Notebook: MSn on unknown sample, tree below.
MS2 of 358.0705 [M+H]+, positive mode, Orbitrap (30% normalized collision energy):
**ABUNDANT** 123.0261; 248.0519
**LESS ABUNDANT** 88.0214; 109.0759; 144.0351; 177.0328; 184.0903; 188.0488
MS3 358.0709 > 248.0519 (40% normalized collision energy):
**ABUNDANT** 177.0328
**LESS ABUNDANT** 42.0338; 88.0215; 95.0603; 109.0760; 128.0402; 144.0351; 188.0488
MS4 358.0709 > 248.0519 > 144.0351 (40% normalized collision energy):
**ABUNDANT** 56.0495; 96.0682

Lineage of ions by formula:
C14H20N3O2S3+ -(C6H6S)-> C8H14N3O2S2+
1. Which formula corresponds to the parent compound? C14H19N3O2S3
2. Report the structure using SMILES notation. Cc1nc(S(=O)(=O)N2CCSC(c3cccs3)CC2)cn1C
